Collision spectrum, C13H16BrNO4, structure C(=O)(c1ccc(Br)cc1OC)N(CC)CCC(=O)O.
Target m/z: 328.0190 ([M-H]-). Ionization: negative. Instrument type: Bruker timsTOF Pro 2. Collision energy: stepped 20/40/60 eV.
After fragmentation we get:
# low abundance, 0-5%
124.0065
# less abundant, 5-30%
151.9991,241.9826,328.0198
# abundant, 30-100%
78.9190,255.9972
